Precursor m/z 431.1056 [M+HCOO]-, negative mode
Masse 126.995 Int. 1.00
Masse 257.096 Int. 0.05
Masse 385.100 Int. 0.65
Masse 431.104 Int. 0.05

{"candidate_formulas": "C17H23ClN2O4S (+1.8 ppm), C14H21ClF6O3 (-2.4 ppm), C17H20F2N2O4S (-9.8 ppm); 162 CHNOPSFCl formulas within 10 ppm", "formula": "C17H23ClN2O4S", "smiles": "CS(=O)(=O)CC1(CNC(=O)N2CCC(Oc3ccccc3Cl)C2)CC1", "instrument": "Bruker timsTOF Pro 2", "collision_energy": "20/40/60 eV combined", "ccs": "199.2"}
